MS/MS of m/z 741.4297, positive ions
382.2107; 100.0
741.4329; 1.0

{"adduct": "[2M+Na]+", "formula": "C20H29N3O3", "fragments": "382.2107 C20H29N3NaO3+", "instrument": "Bruker timsTOF Pro 2", "collision_energy": "stepped 20/40/60 eV", "ccs": "274.4"}
